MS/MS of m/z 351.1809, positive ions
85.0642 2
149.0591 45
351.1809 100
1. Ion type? [M+H]+
2. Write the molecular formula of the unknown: C20H22N4O2
3. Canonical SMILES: COc1cc(C(=O)N2CCC(c3nc4cccnc4n3C)C2)ccc1C
4. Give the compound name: 1-(3-METHOXY-4-METHYLBENZOYL)-3-{3-METHYL-3H-IMIDAZO[4,5-B]PYRIDIN-2-YL}PYRROLIDINE
5. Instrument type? Orbitrap ID-X
6. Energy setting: NCE 20%
